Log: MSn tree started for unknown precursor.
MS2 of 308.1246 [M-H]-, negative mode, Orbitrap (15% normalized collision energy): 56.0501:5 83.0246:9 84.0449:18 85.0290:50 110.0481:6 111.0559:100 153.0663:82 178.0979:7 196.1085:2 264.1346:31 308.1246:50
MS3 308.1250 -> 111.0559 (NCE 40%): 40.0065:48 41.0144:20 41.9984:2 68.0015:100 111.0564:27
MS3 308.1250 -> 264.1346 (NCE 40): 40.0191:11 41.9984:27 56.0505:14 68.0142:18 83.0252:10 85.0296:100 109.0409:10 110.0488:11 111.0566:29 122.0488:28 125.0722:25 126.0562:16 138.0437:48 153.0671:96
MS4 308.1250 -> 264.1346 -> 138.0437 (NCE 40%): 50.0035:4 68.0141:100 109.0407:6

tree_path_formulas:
C14H18N3O5- -(C9H11NO4)-> C5H7N2O-
C14H18N3O5- -(CO2)-> C13H18N3O3- -(C7H12NO)-> C6H6N2O2-
1. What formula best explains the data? C14H19N3O5
2. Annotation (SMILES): C1CN(C(=O)C2(C(=O)O)CC2)CC(c2noc(C(C)C)n2)O1
